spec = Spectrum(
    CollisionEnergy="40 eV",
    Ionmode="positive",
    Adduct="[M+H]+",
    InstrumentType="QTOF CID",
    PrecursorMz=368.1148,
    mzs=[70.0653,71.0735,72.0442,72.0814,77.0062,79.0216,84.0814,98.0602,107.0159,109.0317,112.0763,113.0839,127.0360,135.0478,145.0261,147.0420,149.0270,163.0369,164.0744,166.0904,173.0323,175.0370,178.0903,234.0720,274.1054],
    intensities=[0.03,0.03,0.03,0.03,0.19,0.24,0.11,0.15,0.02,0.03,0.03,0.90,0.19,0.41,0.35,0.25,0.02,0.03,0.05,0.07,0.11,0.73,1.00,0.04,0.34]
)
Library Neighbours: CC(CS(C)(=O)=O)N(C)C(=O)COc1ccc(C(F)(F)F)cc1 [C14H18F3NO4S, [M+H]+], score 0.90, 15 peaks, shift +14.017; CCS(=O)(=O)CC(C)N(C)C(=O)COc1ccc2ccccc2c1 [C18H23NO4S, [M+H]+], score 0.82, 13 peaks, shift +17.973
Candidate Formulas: C13H15ClFN9O (+0.8 ppm), C11H22N5O5PS (-1.1 ppm), C15H20F3NO4S (+2.8 ppm), C15H24Cl2FN3S (+6.3 ppm), C16H21F4NS2 (+6.5 ppm); 107 CHNOPSFCl formulas within 10 ppm
Formula: C15H20F3NO4S
Rdbe: 5
Name: N-[1-(ethanesulfonyl)propan-2-yl]-N-methyl-2-[4-(trifluoromethyl)phenoxy]acetamide
Smiles: CCS(=O)(=O)CC(C)N(C)C(=O)COc1ccc(C(F)(F)F)cc1
